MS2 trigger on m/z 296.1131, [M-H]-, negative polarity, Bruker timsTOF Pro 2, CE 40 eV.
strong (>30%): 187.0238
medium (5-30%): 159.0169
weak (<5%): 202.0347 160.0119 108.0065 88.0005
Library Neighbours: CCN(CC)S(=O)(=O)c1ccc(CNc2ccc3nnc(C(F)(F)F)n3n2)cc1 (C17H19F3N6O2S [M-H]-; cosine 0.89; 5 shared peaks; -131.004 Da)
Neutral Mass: 297.1201
Formula: C13H14F3N5
Fragments: 187.0238 C6H2F3N4-
Rdbe: 8
Groups: trifluoromethyl
Smiles: FC(F)(F)c1nnc2ccc(NCC3CC=CCC3)nn12
